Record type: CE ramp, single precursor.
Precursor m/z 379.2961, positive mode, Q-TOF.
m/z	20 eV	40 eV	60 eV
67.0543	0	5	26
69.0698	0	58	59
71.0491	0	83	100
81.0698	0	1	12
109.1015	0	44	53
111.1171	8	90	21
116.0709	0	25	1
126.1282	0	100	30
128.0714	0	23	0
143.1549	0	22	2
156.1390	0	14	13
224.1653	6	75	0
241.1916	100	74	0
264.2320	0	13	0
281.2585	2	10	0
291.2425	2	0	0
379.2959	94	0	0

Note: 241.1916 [C13H25N2O2+] is the top peak at low CE, replaced by 71.0491 [C4H7O+] once the energy is high.
{"adduct": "[M+H]+", "formula": "C22H38N2O3", "smiles": "CCC1CCC(C(=O)NCC2CCC(CNC(=O)C3CCCO3)CC2)CC1"}
